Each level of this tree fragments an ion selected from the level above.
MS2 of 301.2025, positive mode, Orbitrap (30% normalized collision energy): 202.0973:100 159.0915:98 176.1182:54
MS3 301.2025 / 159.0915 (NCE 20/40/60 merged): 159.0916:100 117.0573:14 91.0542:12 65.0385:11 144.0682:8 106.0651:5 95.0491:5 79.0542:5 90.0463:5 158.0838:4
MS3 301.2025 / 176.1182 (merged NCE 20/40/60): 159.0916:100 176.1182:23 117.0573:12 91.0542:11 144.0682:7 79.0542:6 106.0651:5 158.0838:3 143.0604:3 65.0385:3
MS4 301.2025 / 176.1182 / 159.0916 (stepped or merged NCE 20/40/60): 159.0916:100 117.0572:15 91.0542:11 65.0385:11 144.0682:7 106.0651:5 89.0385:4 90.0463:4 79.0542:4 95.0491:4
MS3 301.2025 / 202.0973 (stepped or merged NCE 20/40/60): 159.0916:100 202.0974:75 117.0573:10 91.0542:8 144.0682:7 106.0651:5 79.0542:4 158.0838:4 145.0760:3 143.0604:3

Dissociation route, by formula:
C17H25N4O+, minus C7H14N2O gives C10H11N2+
C17H25N4O+, minus C7H11NO gives C10H14N3+, minus H3N gives C10H11N2+
C17H25N4O+, minus C6H13N gives C11H12N3O+
Ion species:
[M+H]+
Deduce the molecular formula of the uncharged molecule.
C17H24N4O
Structure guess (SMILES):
Cc1ccc2c(c1)nc(CNC(=O)NCC1CCCC1)n2C
